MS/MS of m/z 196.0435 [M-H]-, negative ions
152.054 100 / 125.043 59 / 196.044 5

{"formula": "C9H11NO2S", "precursor_ion": "C9H10NO2S-", "smiles": "O=C(O)c1scnc1C1CCCC1", "name": "4-cyclopentyl-1,3-thiazole-5-carboxylic acid", "instrument": "Orbitrap ID-X", "collision_energy": "20% (normalized)"}
